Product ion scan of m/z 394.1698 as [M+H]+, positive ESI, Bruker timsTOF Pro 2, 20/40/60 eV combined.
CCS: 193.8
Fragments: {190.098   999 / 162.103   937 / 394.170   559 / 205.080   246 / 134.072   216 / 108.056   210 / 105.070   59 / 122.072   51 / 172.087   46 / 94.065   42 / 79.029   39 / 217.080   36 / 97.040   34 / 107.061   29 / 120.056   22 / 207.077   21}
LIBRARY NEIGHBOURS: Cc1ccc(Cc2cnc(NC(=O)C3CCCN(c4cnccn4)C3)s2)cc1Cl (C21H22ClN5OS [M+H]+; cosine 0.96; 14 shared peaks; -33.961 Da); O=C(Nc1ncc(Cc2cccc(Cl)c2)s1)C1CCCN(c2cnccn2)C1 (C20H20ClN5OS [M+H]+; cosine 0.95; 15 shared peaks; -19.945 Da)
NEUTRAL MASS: 393.1623
FORMULA: C21H23N5OS
SMILES: Cc1ccccc1Cc1cnc(NC(=O)C2CCCN(c3cnccn3)C2)s1
NAME: N-{5-[(2-methylphenyl)methyl]-1,3-thiazol-2-yl}-1-(pyrazin-2-yl)piperidine-3-carboxamide
